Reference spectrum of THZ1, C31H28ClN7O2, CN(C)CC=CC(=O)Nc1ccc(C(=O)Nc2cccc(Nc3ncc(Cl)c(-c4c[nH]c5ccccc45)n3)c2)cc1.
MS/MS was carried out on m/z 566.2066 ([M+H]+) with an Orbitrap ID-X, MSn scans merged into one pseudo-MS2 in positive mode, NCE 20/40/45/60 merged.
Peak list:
strong (>30%): 186.0551 130.0651 112.0755 103.0542 158.0601
medium (5-30%): 95.0491 82.0650 120.0443
